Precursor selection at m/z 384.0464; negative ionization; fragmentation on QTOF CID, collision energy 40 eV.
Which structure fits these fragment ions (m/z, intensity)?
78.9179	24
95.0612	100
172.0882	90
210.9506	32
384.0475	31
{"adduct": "[M-H]-", "formula": "C17H16BrN5O", "fragments": "210.9506 C7H4BrN2O-, 172.0882 C10H10N3-, 95.0612 C5H7N2-", "rdbe": "12", "smiles": "Cc1cc(C)n(-c2ccc(C(=O)Nc3ccc(Br)c(C)n3)cn2)n1", "name": "N-(5-bromo-6-methylpyridin-2-yl)-6-(3,5-dimethyl-1H-pyrazol-1-yl)pyridine-3-carboxamide"}
